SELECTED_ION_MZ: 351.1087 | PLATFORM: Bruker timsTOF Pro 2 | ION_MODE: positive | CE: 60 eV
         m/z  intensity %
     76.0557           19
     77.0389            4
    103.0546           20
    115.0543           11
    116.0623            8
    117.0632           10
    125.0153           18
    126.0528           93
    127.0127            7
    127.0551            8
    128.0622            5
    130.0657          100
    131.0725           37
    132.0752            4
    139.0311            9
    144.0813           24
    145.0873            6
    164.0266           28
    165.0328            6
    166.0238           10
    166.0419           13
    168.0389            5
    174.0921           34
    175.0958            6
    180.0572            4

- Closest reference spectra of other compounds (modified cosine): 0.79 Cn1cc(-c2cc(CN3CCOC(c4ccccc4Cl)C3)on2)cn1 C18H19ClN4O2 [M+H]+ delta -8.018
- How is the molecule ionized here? [M+H]+
- Molecule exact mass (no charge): 350.1009
- Formulas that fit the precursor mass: C15H18ClF3N2O2 (+1.5 ppm), C11H19N4O7P (+6.5 ppm), C10H15FN6O7 (+8.0 ppm), C14H18N6OS2 (+8.8 ppm), C11H23ClO10 (+9.9 ppm); 103 CHNOPSFCl formulas within 10 ppm
- What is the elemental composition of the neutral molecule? C15H18ClF3N2O2
- Assign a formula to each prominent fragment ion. 164.0266 C9H7ClN+, 144.0813 C10H10N+, 130.0657 C9H8N+, 126.0528 C4H7F3N+, 103.0546 C8H7+
- Assigned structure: CN(CC(F)(F)F)C(=O)CN1CCOC(c2ccc(Cl)cc2)C1
